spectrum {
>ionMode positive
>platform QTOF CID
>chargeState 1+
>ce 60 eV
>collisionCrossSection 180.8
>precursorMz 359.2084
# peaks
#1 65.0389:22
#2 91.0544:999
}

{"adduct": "[M+H]+", "neutral_mass": "358.2005", "candidate_formulas": "C12H32ClN6O2P (-0.5 ppm), C19H26N4O3 (+1.8 ppm), C13H28F2N4O5 (-4.6 ppm), C11H27FN6O6 (+9.8 ppm); 45 CHNOPSFCl formulas within 10 ppm", "formula": "C19H26N4O3", "precursor_ion": "C19H27N4O3+", "fragments": "91.0544 C7H7+", "diagnostic_ions": "91.0544 = benzyl/tropylium", "smiles": "CN1CCN(C(=O)C2CCC(C(N)=O)N2Cc2ccccc2)CCC1=O"}
